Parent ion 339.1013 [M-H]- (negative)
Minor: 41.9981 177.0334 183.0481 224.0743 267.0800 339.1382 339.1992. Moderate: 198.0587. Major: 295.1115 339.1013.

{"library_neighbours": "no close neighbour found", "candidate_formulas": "C9H21N6O4PS (+0.9 ppm), C15H20N2O5S (-2.1 ppm), C15H17F5O3 (-3.6 ppm), C12H22Cl2N4O3 (+4.9 ppm); 40 CHNOPSFCl formulas within 5 ppm", "formula": "C15H20N2O5S", "precursor_ion": "C15H19N2O5S-", "neutral_losses": "CO2 (carbon dioxide) to 295.1115", "smiles": "C(C)(C)c1ccc(C(=O)O)cc1S(=O)(=O)N1CCNC(=O)CC1", "instrument": "Orbitrap ID-X", "collision_energy": "NCE 20%"}
